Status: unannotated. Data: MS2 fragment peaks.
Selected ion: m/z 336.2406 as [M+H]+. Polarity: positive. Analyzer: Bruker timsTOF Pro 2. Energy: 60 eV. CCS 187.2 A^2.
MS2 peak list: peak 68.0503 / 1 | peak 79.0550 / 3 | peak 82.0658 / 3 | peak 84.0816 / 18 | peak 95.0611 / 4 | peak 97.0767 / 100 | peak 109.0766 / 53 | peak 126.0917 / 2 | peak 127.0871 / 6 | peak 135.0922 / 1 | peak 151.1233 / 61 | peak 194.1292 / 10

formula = C17H29N5O2
name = 1-(1-acetylpiperidin-4-yl)-3-[3-(3,5-dimethyl-1H-pyrazol-1-yl)-2-methylpropyl]urea
smiles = CC(=O)N1CCC(NC(=O)NCC(C)Cn2nc(C)cc2C)CC1
